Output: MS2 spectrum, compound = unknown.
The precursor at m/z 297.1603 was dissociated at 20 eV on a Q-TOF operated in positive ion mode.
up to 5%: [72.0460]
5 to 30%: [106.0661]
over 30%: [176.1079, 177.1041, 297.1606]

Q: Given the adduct [M+H]+, what is the neutral mass? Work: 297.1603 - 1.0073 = 296.1530 Da.
Candidates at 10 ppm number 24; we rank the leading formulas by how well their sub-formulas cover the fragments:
C18H20N2O2 +1.8 ppm, 100%
C15H21FN2O3 -2.0 ppm, 100%
C11H17FN8O +7.1 ppm, 100%
C15H24N2O2S -9.5 ppm, 100%
C11H20N8S -0.5 ppm, 97%
Equal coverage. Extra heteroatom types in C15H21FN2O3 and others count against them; C18H20N2O2 stands (+1.8 ppm, RDBE 10).
Fragment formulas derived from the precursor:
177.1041 C10H13N2O+, loss of C8H8O
176.1079 C11H14NO+, loss of C7H7NO
106.0661 C7H8N+, loss of C11H13NO2
72.0460 C3H6NO+, loss of C15H15NO
Suggested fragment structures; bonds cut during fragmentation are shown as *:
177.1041 *CCN(*)CC(=O)Nc1ccccc1
176.1079 *CN1CCOCC1c1ccccc1
Result: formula C18H20N2O2, SMILES O=C(CN1CCOCC1c1ccccc1)Nc1ccccc1
